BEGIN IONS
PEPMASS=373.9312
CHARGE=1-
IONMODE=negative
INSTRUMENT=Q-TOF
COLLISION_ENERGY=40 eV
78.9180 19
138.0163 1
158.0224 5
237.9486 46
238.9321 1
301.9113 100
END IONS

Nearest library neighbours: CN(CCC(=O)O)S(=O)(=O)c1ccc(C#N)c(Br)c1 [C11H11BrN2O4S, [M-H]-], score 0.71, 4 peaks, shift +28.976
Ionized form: [M-H]-
How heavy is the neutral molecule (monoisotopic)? 374.9388
Neutral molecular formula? C10H9BrF3NO4S
Fragment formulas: 301.9113 C7H4BrF3NO2S-, 78.9180 Br-
Anything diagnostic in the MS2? 78.9180 = bromide
Structure, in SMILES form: O=C(O)CCNS(=O)(=O)c1cc(Br)cc(C(F)(F)F)c1
